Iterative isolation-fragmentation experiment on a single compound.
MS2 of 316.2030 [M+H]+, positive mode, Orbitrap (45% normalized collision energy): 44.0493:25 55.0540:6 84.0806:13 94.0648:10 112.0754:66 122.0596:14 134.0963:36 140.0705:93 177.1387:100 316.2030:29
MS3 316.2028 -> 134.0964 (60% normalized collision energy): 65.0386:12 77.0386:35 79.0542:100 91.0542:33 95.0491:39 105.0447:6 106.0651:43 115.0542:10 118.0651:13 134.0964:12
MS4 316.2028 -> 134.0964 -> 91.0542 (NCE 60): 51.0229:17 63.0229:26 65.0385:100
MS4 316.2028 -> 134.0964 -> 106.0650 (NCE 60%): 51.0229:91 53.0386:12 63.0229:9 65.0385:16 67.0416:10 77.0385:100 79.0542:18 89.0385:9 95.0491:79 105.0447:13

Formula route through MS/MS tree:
C18H26N3O2+ -(C9H14N2O2)-> C9H12N+ -(C2H5N)-> C7H7+
C18H26N3O2+ -(C9H14N2O2)-> C9H12N+ -(C2H4)-> C7H8N+
Q: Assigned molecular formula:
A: C18H25N3O2
Q: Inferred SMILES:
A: CN1CCC(C(=O)N2CCC(Cc3cccnc3)CC2)CC1=O
